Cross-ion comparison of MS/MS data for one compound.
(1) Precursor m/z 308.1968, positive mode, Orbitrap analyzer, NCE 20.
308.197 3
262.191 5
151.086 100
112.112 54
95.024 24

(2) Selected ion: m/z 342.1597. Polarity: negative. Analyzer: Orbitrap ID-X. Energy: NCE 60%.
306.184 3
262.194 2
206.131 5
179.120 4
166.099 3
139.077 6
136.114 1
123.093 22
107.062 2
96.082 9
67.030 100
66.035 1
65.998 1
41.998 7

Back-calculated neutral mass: 307.1895 from 308.1968 as [M+H]+, 307.1903 from 342.1597 as [M+Cl]-.
Assigned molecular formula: C16H25N3O3
Exercise: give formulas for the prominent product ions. from the [M+Cl]- precursor, 139.077 C8H11O2-; 123.093 C7H11N2-; 96.082 C6H10N-; 67.030 C3H3N2-; 41.998 CNO-
Best-matching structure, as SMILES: CC(C)(C)n1cc(C(=O)NC2(C(=O)O)CCCCCC2)cn1
